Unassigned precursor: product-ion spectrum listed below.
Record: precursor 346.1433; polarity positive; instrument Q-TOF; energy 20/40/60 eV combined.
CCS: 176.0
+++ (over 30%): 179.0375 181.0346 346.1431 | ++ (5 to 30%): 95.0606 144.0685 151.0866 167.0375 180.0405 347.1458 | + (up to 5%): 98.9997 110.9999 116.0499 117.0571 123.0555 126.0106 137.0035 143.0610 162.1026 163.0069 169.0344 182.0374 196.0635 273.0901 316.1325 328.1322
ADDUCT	[M+H]+
FORMULA	C17H20ClN5O
SMILES	c1(Cl)ccc2nc(CNC3CCOC3c3ccnn3C)n(C)c2c1
